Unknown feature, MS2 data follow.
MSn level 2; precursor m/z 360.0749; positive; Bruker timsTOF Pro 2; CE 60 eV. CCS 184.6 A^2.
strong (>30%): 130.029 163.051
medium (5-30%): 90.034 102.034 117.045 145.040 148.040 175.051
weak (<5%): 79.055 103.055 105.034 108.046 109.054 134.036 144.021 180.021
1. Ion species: [M+H]+
2. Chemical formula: C17H14ClN3O4
3. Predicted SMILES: O=c1c2ccccc2c(=O)[nH]n1CCC(=O)Nc1cccc(Cl)c1O
